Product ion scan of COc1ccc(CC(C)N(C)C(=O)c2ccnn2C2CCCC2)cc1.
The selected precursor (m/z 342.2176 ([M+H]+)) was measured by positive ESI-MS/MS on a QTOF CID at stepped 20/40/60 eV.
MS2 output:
high: m/z 149.097 121.065
mid: m/z 342.218 274.156 126.067 95.024 91.055
low: m/z 134.073 77.039
CCS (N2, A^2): 177.7
